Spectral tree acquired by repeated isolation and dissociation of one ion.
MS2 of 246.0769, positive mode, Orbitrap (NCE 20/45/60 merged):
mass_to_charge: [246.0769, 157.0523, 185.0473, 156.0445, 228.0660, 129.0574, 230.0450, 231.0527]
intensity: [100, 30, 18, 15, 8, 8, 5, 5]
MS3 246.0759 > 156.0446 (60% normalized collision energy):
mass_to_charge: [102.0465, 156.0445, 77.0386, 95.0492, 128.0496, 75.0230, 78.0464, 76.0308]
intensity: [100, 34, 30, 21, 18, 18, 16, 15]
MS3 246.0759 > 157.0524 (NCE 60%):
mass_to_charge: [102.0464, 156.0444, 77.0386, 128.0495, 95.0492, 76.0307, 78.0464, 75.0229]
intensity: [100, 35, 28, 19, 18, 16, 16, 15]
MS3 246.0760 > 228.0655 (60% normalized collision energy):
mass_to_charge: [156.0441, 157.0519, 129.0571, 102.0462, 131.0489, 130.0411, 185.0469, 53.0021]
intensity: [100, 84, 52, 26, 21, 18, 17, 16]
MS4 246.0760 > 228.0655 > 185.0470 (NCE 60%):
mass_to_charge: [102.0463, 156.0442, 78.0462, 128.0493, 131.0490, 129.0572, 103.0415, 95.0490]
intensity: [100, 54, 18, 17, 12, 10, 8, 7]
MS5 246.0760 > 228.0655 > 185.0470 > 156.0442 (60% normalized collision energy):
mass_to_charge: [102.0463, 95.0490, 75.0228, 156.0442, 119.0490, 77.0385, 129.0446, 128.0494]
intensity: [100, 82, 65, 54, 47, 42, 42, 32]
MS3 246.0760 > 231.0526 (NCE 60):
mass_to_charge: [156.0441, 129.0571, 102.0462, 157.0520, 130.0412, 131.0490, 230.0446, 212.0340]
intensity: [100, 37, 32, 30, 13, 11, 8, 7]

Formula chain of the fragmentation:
C13H12NO4+ -(C3H6O3)-> C10H6NO+
C13H12NO4+ -(C3H5O3)-> C10H7NO+
C13H12NO4+ -(H2O)-> C13H10NO3+ -(C2H3O)-> C11H7NO2+ -(CHO)-> C10H6NO+
C13H12NO4+ -(CH3)-> C12H9NO4+
Q: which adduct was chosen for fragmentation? [M+H]+
Which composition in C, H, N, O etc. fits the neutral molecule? C13H11NO4
Propose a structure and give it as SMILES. COc1ccccc1-c1ccc(C(=O)O)c(=O)[nH]1
